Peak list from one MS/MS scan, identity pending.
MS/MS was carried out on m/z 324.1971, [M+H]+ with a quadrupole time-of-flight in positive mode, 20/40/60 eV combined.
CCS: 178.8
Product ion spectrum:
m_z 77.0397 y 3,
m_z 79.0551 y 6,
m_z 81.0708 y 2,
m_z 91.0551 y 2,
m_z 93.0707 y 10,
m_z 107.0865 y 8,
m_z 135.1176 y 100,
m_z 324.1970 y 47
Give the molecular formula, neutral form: C21H25NO2
Give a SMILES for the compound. O=C(CCc1cc2ccccc2o1)NC12CC3CC(CC(C3)C1)C2
State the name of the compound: N-(adamantan-1-yl)-3-(1-benzofuran-2-yl)propanamide
